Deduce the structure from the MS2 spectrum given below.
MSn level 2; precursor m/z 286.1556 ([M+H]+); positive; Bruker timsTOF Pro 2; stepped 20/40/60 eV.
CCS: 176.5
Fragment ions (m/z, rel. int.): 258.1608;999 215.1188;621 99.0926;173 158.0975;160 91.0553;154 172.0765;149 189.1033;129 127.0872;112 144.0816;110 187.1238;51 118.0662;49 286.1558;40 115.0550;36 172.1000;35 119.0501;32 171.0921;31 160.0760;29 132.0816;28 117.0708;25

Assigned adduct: [M+H]+. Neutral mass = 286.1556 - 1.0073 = 285.1483 Da.
The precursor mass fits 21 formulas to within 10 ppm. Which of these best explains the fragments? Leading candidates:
C7H21FN7O2P +1.7 ppm, 99%
C16H19N3O2 +2.1 ppm, 100%
C9H16FN9O +7.5 ppm, 100%
Parsimony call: C16H19N3O2 (+2.1 ppm, RDBE 9) beats C9H16FN9O, which covers the fragments equally but needs more heteroatom kinds.
Fragment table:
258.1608 C15H20N3O+, loss of carbon monoxide (CO)
215.1188 C13H15N2O+, loss of C3H5NO
189.1033 C11H13N2O+, loss of C5H7NO
187.1238 C12H15N2+, loss of C4H5NO2
172.0765 C11H10NO+, loss of C5H10N2O
144.0816 C10H10N+, loss of C6H10N2O2
127.0872 C6H11N2O+, loss of C10H9NO
99.0926 C5H11N2+, loss of C11H9NO2
91.0553 C7H7+, loss of C9H13N3O2
Putative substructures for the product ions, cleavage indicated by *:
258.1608 *NCCN(Cc1cc(-c2ccc(C)cc2)no1)C(*)C
189.1033 *N(*)Cc1cc(-c2ccc(C)cc2)no1
172.0765 *Cc1cc(-c2ccc(C)cc2)no1
127.0872 *CN1CCNC(=O)C1C
The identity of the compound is c1cc(-c2cc(CN3CCNC(=O)C3C)on2)ccc1C, formula C16H19N3O2.
